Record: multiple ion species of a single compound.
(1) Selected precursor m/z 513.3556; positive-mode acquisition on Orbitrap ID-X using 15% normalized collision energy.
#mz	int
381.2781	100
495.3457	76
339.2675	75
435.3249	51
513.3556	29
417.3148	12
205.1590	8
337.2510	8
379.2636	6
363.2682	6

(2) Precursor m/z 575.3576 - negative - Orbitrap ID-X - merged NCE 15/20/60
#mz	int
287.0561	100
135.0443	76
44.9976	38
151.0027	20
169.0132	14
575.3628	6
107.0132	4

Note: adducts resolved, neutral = 530.3589 from 513.3556 as [M+H-H2O]+; 530.3594 from 575.3576 as [M+HCOO]-.
Elemental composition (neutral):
C32H50O6
Assign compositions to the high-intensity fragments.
from the [M+H-H2O]+ precursor, 495.3457 C32H47O4+; 435.3249 C30H43O2+; 417.3148 C30H41O+; 381.2781 C26H37O2+; 339.2675 C24H35O+
Putative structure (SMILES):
CC(=O)OC(C1CC(C)C2=C3CC(O)C4C5(C)CCC(=O)C(C)(C)C5CCC4(C)C3(C)CC2O1)C(C)(C)O
Name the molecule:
Alisol F 24-acetate
List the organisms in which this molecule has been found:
Phellodendron amurense
